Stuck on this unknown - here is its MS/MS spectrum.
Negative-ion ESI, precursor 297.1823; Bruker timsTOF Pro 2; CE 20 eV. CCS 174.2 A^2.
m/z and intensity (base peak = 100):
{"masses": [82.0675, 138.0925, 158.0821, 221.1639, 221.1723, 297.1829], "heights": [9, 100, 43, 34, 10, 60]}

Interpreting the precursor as [M-H]- gives M = 297.1823 + 1.0073, i.e. 298.1896 Da.
How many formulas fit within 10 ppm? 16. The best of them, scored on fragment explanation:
C15H26N2O4 +1.1 ppm, 95%
C16H22N6 -3.4 ppm, 73%
C9H27N6O3P +4.5 ppm, 49%
C13H23FN6O -7.2 ppm, 73%
C15H27ClN4 -9.6 ppm, 73%
m/z 158.0821 is explained by C15H26N2O4 as C7H12NO3-; no subformula of C16H22N6 matches it.
Note: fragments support C15H26N2O4 best. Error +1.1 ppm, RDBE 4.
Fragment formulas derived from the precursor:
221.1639 C13H21N2O-, loss of C2H4O3
158.0821 C7H12NO3-, loss of C8H13NO
138.0925 C8H12NO-, loss of C7H13NO3
82.0675 C5H8N-, loss of C10H17NO4
Rough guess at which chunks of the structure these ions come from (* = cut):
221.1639 *CC1(*)CCCN1C(=O)CN1CCC(C)CC1
158.0821 *N1CCCC1(COC)C(=O)O
138.0925 *C(=O)CN1CCC(C)CC1
82.0675 *C1CCN(*)CC1
The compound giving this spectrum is 2-(methoxymethyl)-1-[2-(4-methylpiperidin-1-yl)acetyl]pyrrolidine-2-carboxylic acid, C15H26N2O4, SMILES COCC1(C(=O)O)CCCN1C(=O)CN1CCC(C)CC1.
Isomers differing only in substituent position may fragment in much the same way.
